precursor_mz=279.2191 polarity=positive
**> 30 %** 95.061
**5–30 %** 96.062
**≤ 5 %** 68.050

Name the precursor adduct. [M+H]+. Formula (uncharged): C15H26N4O. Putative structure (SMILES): c1cnn(C)c1CNC(C)(C)C(=O)NCC1CCCC1. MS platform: Bruker timsTOF Pro 2. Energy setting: 60 eV.
